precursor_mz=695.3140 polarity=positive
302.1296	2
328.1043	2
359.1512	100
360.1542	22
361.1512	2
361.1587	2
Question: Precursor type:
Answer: [2M+Na]+
Question: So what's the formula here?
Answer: C16H24N4O2S
Question: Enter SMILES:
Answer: CNC(=O)NCC(=O)N1CCC(c2nc3c(s2)CCCC3)CC1
Question: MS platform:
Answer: Bruker timsTOF Pro 2
Question: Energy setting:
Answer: 20/40/60 eV combined
Question: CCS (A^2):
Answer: 243.1
